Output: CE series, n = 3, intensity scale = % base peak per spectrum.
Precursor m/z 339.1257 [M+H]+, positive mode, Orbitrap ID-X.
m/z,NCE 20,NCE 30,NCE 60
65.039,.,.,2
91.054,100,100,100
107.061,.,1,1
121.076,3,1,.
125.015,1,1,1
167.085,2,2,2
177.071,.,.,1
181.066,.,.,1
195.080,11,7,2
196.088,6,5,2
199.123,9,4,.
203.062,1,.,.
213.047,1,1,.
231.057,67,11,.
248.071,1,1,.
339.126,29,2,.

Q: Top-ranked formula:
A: C20H19ClN2O
Q: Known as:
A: N-[2-(benzyloxy)-5-chlorobenzyl]-N-(4-pyridinylmethyl)amine
Q: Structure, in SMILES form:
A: Clc1ccc(OCc2ccccc2)c(CNCc2ccncc2)c1
